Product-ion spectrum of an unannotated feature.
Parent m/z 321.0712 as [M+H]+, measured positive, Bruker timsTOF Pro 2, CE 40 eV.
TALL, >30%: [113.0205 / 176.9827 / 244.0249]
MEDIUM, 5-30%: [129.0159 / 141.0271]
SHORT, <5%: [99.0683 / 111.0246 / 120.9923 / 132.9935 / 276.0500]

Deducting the [M+H]+ adduct from the precursor gives 321.0712 - 1.0073 = 320.0639 Da.
Mass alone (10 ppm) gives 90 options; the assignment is C12H14F2N2O4S, error -1.0 ppm, RDBE 6.
Reading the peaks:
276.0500 C11H12F2NO3S+, loss of formamide (or NH3 + CO) (CH3NO)
244.0249 C10H8F2NO2S+, loss of C2H7NO2
176.9827 C6H3F2O2S+, loss of C6H12N2O2
113.0205 C6H3F2+, loss of C6H12N2O4S
Pretty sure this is COC1CC(C(N)=O)N(S(=O)(=O)c2cccc(F)c2F)C1 - formula checks out as C12H14F2N2O4S.
